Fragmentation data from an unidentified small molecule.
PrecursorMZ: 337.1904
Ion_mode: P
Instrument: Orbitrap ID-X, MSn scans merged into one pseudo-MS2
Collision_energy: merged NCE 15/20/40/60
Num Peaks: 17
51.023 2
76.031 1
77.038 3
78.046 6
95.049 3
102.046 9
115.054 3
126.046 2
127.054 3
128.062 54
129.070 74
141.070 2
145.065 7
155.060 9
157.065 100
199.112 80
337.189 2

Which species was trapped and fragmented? [M+H]+. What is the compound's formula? C21H24N2O2. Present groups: secondary amine; benzene ring; pyridine. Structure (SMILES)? CC(C)Oc1ccc2ccccc2c1CNCCOc1ccccn1.
